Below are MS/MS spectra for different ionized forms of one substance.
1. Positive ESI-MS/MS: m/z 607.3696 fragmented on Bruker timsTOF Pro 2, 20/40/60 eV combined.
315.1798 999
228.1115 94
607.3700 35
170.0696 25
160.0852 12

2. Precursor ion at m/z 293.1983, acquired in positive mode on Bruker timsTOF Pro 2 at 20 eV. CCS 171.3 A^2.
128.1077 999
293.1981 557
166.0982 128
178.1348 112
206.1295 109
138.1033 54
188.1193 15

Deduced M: 292.1902 from 607.3696 as [2M+Na]+, 292.1910 from 293.1983 as [M+H]+.
Determine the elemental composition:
C15H24N4O2
Fragment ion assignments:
from the [2M+Na]+ precursor, 315.1798 C15H24N4NaO2+; 228.1115 C11H15N3NaO+
Connectivity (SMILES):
C1CCCn2nc(NC(=O)C(C)(C)N3CCOCC3)cc21
